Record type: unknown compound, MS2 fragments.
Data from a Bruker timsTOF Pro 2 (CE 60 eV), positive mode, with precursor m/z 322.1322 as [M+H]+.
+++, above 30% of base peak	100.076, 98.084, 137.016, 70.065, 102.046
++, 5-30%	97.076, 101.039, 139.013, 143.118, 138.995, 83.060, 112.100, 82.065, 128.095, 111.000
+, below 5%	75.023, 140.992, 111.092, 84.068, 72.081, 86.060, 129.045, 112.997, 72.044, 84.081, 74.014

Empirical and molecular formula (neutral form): C16H20ClN3O2
Tentative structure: OCCN1CCN(Cc2ncc(-c3cccc(Cl)c3)o2)CC1
